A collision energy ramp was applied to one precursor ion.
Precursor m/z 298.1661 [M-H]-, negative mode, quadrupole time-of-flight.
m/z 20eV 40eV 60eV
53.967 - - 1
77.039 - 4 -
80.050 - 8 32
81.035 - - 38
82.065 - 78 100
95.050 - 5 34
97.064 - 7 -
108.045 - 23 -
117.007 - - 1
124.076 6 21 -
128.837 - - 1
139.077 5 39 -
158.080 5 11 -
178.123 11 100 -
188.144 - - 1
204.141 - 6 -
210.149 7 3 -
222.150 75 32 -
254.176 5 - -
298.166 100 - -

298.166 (C15H24NO5-) rules the low-energy spectrum, and 82.065 (C5H8N-) rules the high-energy one.
What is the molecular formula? C15H25NO5. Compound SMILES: COCC1(C(=O)O)CCN(C(=O)CCC2CCC(C)O2)C1.
